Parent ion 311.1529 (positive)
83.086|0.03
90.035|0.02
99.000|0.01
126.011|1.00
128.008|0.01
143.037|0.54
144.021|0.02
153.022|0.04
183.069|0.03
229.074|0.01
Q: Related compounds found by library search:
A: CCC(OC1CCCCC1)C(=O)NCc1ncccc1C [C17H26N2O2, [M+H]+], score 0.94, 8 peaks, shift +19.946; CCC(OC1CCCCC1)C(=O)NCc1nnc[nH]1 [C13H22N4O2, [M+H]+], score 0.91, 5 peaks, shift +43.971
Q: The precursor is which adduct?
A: [M+H]+
Q: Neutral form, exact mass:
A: 310.1448
Q: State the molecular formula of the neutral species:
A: C16H23ClN2O2
Q: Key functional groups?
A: amide; pyridine; aryl chloride
Q: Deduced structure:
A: C1CCCCC1OC(CC)C(=O)NCc1ccc(Cl)cn1
Q: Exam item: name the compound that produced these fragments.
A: N-[(5-chloropyridin-2-yl)methyl]-2-(cyclohexyloxy)butanamide
Q: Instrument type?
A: Bruker timsTOF Pro 2
Q: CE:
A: 40 eV
Q: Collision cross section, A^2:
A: 179.4
